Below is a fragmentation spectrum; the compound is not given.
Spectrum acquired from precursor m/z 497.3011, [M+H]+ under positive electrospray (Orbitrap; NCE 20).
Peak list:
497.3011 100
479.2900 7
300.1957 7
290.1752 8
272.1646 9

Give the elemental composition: C29H40N2O5. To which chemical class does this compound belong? Alkaloids and derivatives / Emetine alkaloids. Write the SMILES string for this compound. CCC1C[N+]2([O-])CCc3cc(OC)c(OC)cc3C2CC1CC1NCCc2cc(OC)c(OC)cc21. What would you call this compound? challenge-213.
